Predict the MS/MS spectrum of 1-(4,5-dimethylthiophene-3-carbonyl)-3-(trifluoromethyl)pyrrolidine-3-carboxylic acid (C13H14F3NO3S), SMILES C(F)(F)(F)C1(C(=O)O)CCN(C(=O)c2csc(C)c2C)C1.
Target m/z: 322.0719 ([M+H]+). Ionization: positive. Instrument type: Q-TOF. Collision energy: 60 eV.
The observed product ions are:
m/z 77.021 intensité 16; m/z 89.021 intensité 18; m/z 91.036 intensité 11; m/z 98.041 intensité 22; m/z 109.027 intensité 21; m/z 111.027 intensité 60; m/z 118.047 intensité 21; m/z 132.026 intensité 9; m/z 137.022 intensité 10; m/z 138.054 intensité 9; m/z 139.022 intensité 100; m/z 146.042 intensité 11
CCS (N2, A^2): 165.2
